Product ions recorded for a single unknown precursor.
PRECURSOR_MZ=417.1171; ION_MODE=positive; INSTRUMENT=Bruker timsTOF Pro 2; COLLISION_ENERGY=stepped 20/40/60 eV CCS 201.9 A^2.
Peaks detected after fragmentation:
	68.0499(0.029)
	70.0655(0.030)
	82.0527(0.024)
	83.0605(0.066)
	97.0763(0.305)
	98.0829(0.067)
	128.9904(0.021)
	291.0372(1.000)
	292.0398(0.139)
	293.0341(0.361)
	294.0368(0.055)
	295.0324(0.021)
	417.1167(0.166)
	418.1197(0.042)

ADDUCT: [M+H]+
NEUTRAL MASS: 416.1085
PRECURSOR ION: C17H23ClFN4O3S+
FRAGMENTS: 291.0372 C11H13ClFN2O2S+, 97.0763 C5H9N2+, 83.0605 C4H7N2+
FORMULA: C17H22ClFN4O3S
RDBE: 8
GROUPS: tertiary amine, sulfonamide, benzene ring, piperazine, aryl fluoride, aryl chloride
SMILES: CC(C)(C)c1nc(CN2CCN(S(=O)(=O)c3ccc(F)c(Cl)c3)CC2)no1
